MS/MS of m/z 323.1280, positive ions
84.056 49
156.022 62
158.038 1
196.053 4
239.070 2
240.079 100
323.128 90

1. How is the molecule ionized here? [M+H]+
2. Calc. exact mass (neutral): 322.1197
3. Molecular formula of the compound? C15H19ClN4O2
4. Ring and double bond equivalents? 8
5. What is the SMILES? Cn1cnnc1CNc1cc(Cl)ccc1OCC1CCCO1
6. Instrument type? Bruker timsTOF Pro 2
7. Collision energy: 20 eV
8. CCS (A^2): 171.2
